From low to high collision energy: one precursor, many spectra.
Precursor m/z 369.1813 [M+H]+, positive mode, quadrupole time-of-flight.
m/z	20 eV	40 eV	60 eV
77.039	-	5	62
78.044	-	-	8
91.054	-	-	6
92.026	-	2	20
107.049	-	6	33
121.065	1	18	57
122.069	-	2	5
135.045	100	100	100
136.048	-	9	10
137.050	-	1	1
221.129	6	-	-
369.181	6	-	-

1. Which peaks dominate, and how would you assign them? 135.045 C8H7O2+, 121.065 C8H9O+, 107.049 C7H7O+, 92.026 C6H4O+, 77.039 C6H5+
2. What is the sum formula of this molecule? C21H24N2O4
3. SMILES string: COc1ccc(CC(=O)N2CCN(C(=O)c3ccc(OC)cc3)CC2)cc1
4. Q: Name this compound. 1-[4-(4-methoxybenzoyl)piperazin-1-yl]-2-(4-methoxyphenyl)ethan-1-one
